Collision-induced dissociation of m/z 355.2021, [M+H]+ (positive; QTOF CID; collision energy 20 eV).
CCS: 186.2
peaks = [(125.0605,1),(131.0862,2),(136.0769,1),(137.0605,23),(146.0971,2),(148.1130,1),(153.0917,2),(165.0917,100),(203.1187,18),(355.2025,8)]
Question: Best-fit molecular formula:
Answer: C21H26N2O3
Question: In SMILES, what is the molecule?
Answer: c12ccccc1CC(NC(=O)NCc1ccc(OCC)c(OC)c1)C2C
